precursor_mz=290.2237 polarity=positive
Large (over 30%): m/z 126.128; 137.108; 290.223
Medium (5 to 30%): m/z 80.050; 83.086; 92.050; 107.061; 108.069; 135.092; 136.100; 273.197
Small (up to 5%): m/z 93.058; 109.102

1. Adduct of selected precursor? [M+H]+
2. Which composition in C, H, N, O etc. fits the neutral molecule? C17H27N3O
3. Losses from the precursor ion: H3N (ammonia) to 273.197
4. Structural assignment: CCN(Cc1ccncc1)C(=O)C(N)CC1CCCCC1
5. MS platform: Bruker timsTOF Pro 2
6. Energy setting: stepped 20/40/60 eV
7. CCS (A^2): 179.0
